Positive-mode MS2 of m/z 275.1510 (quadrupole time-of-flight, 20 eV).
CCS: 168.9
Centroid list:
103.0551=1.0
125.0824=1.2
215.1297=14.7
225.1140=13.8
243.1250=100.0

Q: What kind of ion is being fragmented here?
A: [M+H]+
Q: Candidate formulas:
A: C9H21F3N4S (-0.7 ppm), C14H18N4O2 (+2.7 ppm), C14H26OS2 (+4.4 ppm); 13 CHNOPSFCl formulas within 10 ppm
Q: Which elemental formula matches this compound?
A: C14H18N4O2
Q: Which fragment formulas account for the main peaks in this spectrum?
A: 243.1250 C13H15N4O+, 225.1140 C13H13N4+, 215.1297 C12H15N4+
Q: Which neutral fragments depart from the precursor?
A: CH4O (methanol) to 243.1250
Q: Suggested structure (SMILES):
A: c1ccc(C(C)(OC)C(=O)Nc2nc(C)n(C)n2)cc1
